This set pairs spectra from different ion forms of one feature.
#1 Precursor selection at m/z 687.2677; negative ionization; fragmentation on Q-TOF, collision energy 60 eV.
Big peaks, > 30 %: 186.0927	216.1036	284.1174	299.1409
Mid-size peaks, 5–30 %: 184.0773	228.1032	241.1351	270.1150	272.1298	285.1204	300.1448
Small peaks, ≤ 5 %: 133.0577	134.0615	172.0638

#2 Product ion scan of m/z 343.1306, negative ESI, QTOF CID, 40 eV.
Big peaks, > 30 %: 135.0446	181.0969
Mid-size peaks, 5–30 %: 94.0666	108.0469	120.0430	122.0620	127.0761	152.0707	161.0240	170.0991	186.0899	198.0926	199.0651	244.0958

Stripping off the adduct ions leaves 344.1375 from 687.2677 as [2M-H]-, 344.1379 from 343.1306 as [M-H]-.
1. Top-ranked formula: C18H20N2O5
2. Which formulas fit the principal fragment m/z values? from the [M-H]- precursor, 199.0651 C12H9NO2-; 161.0240 C9H5O3-; 135.0446 C8H7O2-; 122.0620 C7H8NO-; 94.0666 C6H8N-
3. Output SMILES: Cc1cc(C2(NC(=O)c3cccc(CC(=O)O)c3)CCOCC2)on1
